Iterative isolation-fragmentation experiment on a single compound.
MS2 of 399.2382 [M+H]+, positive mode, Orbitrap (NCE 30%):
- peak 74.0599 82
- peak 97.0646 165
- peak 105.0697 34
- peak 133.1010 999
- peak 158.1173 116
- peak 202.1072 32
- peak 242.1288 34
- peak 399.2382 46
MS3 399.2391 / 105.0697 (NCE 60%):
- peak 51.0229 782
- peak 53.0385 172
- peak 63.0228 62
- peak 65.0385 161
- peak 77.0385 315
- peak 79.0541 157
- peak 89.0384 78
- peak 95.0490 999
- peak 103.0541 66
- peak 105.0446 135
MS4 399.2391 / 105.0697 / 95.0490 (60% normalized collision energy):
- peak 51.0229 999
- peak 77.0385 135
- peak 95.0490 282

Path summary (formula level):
C22H31N4O3+, minus C14H22N4O3 gives C8H9+
Q: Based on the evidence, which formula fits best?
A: C22H30N4O3
Q: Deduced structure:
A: CC(C)c1ccc(Cn2nccc2NC(=O)N2CCOC3(CCCOC3)C2)cc1
